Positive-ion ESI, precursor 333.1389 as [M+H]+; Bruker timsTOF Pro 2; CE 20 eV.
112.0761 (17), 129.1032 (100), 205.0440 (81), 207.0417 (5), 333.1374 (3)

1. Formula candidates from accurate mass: C16H17F5N2 (+1.3 ppm), C16H20N4O2S (+2.8 ppm), C15H22ClFN2O3 (+4.0 ppm); 64 CHNOPSFCl formulas within 10 ppm
2. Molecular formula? C16H20N4O2S
3. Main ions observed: 205.0440 C10H9N2OS+; 129.1032 C6H13N2O+; 112.0761 C6H10NO+
4. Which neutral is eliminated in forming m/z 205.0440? C6H12N2O
5. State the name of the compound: N1-(6-ethyl-1,3-benzothiazol-2-yl)piperidine-1,4-dicarboxamide
6. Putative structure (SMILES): CCc1ccc2nc(NC(=O)N3CCC(C(N)=O)CC3)sc2c1
